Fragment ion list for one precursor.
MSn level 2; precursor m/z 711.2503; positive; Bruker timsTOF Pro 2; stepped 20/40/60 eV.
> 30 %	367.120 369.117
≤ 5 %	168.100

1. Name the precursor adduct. [2M+Na]+
2. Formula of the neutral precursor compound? C16H22ClFN2O3
3. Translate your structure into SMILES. CC(NC(=O)N1CCCC(OCCO)C1)c1c(F)cccc1Cl
